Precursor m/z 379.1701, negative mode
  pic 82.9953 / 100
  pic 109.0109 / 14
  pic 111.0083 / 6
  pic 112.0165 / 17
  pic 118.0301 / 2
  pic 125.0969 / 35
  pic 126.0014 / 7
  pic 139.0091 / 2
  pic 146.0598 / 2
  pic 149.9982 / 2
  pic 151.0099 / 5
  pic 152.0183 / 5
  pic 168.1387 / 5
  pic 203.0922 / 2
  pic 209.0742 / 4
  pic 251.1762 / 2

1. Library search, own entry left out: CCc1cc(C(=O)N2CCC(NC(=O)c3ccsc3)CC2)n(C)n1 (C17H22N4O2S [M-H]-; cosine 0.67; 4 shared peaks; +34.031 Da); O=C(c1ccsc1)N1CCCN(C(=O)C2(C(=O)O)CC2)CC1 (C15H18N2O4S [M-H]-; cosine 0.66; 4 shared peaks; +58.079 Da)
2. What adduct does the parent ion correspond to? [M-H]-
3. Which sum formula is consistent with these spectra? C19H28N2O4S
4. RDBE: 7
5. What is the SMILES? CC(C)CC(C)(CC(=O)O)C(=O)N1CCCN(C(=O)c2ccsc2)CC1
6. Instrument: Bruker timsTOF Pro 2
7. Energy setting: 60 eV
8. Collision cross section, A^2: 191.9
